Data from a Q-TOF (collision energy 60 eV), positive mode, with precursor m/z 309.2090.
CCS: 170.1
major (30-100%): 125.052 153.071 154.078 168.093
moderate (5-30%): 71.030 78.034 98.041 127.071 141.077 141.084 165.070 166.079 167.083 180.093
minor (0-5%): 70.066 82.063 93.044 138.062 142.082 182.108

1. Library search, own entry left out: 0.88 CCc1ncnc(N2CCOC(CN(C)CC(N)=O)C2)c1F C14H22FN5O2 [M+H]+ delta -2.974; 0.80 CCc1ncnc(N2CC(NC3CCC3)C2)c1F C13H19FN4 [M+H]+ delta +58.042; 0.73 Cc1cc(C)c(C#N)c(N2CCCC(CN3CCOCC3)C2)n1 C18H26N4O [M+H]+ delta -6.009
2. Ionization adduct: [M+H]+
3. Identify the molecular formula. C16H25FN4O
4. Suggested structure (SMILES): C1COC(CN(C)CC2CC2)CN1c1ncnc(CC)c1F
